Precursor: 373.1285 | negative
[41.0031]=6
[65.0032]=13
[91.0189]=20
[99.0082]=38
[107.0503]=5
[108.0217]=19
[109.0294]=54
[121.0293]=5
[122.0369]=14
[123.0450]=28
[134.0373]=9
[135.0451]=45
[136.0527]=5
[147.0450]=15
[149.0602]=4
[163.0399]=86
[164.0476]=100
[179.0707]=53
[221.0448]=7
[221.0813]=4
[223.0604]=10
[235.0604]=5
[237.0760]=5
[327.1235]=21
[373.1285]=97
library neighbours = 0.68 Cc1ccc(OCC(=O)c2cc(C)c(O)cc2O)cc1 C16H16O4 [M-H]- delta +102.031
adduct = [M-H]-
neutral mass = 374.1366
candidate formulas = C15H23ClN4O5 (+0.2 ppm), C14H15FN10O2 (-1.5 ppm), C20H22O7 (-2.1 ppm), C13H27FN2O5S2 (+3.3 ppm); 55 CHNOPSFCl formulas within 5 ppm
formula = C20H22O7
fragments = 327.1235 C19H19O5-; 179.0707 C10H11O3-; 164.0476 C9H8O3-; 163.0399 C9H7O3-; 135.0451 C8H7O2-; 123.0450 C7H7O2-; 109.0294 C6H5O2-; 99.0082 C4H3O3-
class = Tetrahydrofuran lignans
np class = Shikimates and Phenylpropanoids > Lignans
smiles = COc1cc(CC2COC(=O)C2(O)Cc2ccc(O)c(OC)c2)ccc1O
instrument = Orbitrap ID-X, MSn scans merged into one pseudo-MS2
collision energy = stepped or merged NCE 20/30/40/60
